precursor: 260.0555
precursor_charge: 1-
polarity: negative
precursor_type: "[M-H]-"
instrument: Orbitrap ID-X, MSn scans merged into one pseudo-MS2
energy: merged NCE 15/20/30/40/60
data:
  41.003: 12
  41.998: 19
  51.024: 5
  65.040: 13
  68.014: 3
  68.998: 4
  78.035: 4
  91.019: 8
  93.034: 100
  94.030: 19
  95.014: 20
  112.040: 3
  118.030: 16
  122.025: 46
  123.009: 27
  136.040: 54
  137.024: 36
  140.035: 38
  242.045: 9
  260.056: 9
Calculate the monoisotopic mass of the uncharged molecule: 261.0637. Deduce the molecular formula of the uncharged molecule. C13H11NO5. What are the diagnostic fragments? 41.998 = cyanate. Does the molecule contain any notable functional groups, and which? amide, ketone, phenol, alcohol, benzene ring, epoxide. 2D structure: O=C(NC1=CC(=O)C2OC2C1O)c1ccccc1O. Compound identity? (+)-DHMEQ.
